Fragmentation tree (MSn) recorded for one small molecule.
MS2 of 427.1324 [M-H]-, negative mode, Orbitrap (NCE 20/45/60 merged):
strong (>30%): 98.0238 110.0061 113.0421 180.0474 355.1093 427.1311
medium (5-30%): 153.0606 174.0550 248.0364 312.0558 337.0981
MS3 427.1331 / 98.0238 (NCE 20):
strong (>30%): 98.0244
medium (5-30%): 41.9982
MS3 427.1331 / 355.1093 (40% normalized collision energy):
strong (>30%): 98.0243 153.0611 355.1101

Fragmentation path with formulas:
C22H23N2O5S-, minus C18H19NO3S gives C4H4NO2-
Formula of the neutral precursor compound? C22H24N2O5S
Compound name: ethyl 2-[[3-(2,5-dioxopyrrolidin-1-yl)benzoyl]amino]-4-(2-methylpropyl)thiophene-3-carboxylate
Structure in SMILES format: CCOC(=O)c1c(CC(C)C)csc1NC(=O)c1cccc(N2C(=O)CCC2=O)c1
